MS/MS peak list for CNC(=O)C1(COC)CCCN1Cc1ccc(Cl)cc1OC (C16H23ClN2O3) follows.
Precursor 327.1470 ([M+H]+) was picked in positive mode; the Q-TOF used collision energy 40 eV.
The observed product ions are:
**Dominant (over 30%)** 125.016 [C7H6Cl+], 155.026 [C8H8ClO+]
**Intermediate (5 to 30%)** 89.039 [C7H5+]
**Minor (up to 5%)** 91.054 [C7H7+], 99.000 [C5H4Cl+], 114.092 [C6H12NO+], 153.022
Collision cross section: 174.5
